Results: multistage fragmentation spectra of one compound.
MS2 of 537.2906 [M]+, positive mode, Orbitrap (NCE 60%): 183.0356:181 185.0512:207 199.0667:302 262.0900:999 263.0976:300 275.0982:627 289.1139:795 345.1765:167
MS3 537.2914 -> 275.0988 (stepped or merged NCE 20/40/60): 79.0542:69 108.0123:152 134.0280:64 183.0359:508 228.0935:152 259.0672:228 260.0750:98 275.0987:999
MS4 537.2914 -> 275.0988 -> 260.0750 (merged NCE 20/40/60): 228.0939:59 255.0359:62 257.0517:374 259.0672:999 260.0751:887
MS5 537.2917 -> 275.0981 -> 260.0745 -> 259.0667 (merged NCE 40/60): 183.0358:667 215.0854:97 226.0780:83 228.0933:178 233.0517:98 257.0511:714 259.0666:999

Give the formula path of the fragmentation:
C36H42O2P+ -(C17H26O2)-> C19H16P+ -(CH3)-> C18H13P+ -(H)-> C18H12P+
Best-fit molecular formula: C36H42O2P+
Structure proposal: C1=C(CCCCCCCCCC[P+](c2ccccc2)(c2ccccc2)c2ccccc2)C(=O)C(C)=C(C)C1=O
Exam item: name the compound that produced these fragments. SKQ-1 ion
